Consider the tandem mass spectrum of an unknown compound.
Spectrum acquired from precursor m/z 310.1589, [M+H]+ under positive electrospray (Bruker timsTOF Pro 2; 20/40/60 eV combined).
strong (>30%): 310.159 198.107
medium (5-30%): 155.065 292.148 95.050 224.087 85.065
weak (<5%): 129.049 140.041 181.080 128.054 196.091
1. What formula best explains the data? C15H23N3O2S
2. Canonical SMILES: CCc1cnc(N2CCN(C(=O)C3(O)CCCC3)CC2)s1
